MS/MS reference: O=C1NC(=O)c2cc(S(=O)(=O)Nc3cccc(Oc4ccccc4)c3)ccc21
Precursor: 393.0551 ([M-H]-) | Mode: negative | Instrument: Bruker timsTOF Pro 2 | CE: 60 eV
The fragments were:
          No.      m/z (Th)    norm. int.
            1        93.035          1.00
            2       118.030          0.30
            3       161.035          0.16
            4       162.020          0.17
            5       184.077          0.25
            6       185.035          0.10
            7       191.062          0.39
            8       206.049          0.09
            9       207.056          0.30
           10       209.072          0.12
           11       235.052          0.39
           12       250.039          0.30
           13       251.047          1.00
           14       253.063          0.22
           15       327.079          0.17
           16       329.096          0.12
CCS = 188.5
